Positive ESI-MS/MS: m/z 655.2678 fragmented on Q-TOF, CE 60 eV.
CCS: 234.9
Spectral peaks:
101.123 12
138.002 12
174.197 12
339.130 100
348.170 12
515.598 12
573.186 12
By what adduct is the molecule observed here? [2M+Na]+. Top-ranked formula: C15H19F3N2O2. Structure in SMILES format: C(F)(F)(F)c1cccc(CN2CCCC(O)(CC(N)=O)C2)c1.
